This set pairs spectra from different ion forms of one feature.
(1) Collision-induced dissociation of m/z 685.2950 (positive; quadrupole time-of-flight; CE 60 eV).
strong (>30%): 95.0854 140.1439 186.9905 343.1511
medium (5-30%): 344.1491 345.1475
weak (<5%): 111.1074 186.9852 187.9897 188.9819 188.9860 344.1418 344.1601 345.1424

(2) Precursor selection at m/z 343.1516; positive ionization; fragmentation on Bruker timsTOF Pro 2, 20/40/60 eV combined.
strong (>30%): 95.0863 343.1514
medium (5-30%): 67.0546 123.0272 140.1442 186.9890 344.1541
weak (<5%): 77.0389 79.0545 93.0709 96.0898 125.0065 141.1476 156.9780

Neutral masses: 342.1439 from 685.2950 as [2M+H]+; 342.1443 from 343.1516 as [M+H]+.
Top-ranked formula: C16H26N2O2S2. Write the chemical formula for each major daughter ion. from the [M+H]+ precursor, 186.9890 C7H7O2S2+, 140.1442 C9H18N+, 123.0272 C7H7S+, 95.0863 C7H11+, 67.0546 C5H7+. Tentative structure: CSc1ccccc1S(=O)(=O)NC1CCC(CN(C)C)CC1.
